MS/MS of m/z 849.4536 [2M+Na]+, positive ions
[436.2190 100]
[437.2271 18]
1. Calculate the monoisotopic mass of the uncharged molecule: 413.2315
2. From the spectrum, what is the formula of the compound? C23H31N3O4
3. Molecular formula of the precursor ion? C46H62N6NaO8+
4. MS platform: Bruker timsTOF Pro 2
5. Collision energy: 60 eV
6. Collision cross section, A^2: 288.3
